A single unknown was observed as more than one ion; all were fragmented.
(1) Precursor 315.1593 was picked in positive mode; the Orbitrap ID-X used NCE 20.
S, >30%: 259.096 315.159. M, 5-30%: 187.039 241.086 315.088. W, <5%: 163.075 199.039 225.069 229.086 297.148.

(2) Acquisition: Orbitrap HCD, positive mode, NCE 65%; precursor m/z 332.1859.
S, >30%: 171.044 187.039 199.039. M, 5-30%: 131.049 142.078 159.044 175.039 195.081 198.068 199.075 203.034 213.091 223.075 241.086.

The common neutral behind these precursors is 314.1520 from 315.1593 as [M+H]+; 314.1521 from 332.1859 as [M+NH4]+.
Determine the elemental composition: C19H22O4
Fragment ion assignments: from the [M+H]+ precursor, 259.096 C15H15O4+; 241.086 C15H13O3+; 187.039 C11H7O3+
Ontology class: Phenylpropanoids and polyketides > Coumarins and derivatives > Furanocoumarins
Identify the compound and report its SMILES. c1cc(=O)oc2c(CC=C(C)C)c3c(cc12)CC(C(C)(C)O)O3
Library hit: 2-(2-hydroxypropan-2-yl)-9-(3-methylbut-2-enyl)-2,3-dihydrofuro[3,2-g]chromen-7-one
